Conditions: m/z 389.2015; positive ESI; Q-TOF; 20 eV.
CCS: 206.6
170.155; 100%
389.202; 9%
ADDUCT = [M+H]+
FORMULA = C20H28N4O2S
FRAGMENTS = 170.155 C10H20NO+
SMILES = CCCN(Cc1nnc(C(=O)Nc2ccc(C)cc2)s1)CC1CCCCO1
